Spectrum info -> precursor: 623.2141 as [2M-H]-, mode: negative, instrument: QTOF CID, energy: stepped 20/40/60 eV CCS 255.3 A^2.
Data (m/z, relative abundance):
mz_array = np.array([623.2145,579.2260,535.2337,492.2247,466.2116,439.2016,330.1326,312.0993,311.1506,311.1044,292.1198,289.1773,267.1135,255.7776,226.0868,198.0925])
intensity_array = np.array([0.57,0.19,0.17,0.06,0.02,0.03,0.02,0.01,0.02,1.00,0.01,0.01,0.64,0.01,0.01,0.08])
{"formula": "C17H16N2O4", "smiles": "CC1(C)Cc2cc(C=Cc3ncc(C(=O)O)c(=O)[nH]3)ccc2O1"}
